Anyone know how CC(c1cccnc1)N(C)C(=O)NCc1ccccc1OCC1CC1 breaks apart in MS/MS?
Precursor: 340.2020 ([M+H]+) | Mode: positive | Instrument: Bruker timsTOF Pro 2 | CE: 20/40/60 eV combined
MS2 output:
80.0495: 18 [C5H6N+]; 106.0653: 92 [C7H8N+]; 107.0493: 18 [C7H7O+]; 108.0808: 22 [C7H10N+]; 161.0967: 31 [C11H13O+]; 180.1137: 21 [C9H14N3O+]; 286.1555: 27 [C16H20N3O2+]; 340.2023: 100 [C20H26N3O2+]
